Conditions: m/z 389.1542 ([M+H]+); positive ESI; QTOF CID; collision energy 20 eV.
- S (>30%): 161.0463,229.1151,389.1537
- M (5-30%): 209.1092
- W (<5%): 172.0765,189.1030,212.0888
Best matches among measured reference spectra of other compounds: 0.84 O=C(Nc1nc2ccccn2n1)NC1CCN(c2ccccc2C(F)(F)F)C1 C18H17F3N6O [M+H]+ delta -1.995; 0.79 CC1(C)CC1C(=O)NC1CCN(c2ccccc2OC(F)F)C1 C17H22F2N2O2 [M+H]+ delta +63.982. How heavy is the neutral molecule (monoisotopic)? 388.1459. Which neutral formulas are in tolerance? C25H21FO3 (-1.4 ppm), C18H18F2N6O2 (+2.6 ppm), C18H26FO6P (+4.7 ppm), C15H31Cl2N2O3P (+5.1 ppm), C19H23F3O5 (-7.3 ppm); 125 CHNOPSFCl formulas within 10 ppm. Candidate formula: C18H18F2N6O2. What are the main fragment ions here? 229.1151 C11H15F2N2O+, 161.0463 C7H5N4O+. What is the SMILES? O=C(Nc1nc2ccccn2n1)NC1CCN(c2ccccc2OC(F)F)C1.
